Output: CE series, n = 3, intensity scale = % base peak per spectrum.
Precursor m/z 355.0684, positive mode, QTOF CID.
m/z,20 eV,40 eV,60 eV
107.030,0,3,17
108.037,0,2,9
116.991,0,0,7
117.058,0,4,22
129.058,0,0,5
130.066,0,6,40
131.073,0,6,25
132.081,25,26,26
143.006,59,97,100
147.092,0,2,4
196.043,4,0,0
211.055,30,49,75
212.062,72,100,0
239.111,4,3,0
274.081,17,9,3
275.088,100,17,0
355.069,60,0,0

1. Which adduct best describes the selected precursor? [M+H]+
2. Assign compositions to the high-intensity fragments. 274.081 C16H14ClFN+; 143.006 C7H5ClF+; 132.081 C9H10N+; 131.073 C9H9N+; 117.058 C8H7N+; 107.030 C7H4F+
3. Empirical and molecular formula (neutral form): C16H16ClFN2O2S
4. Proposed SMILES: O=S(N)(=O)c1ccc2c(c1)N(Cc1cccc(Cl)c1F)CCC2
